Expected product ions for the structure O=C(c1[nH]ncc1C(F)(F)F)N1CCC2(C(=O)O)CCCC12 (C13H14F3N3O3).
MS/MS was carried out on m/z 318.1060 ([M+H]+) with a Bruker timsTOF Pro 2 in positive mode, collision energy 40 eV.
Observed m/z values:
strong (30-100%):
110.097 [C7H12N+] 163.012 [C5H2F3N2O+]
medium (5-30%):
91.055 [C7H7+] 93.070 [C7H9+] 120.019 [C5H2N3O+] 143.006 160.033 298.100 [C13H14F2N3O3+]
Ion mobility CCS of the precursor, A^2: 162.8
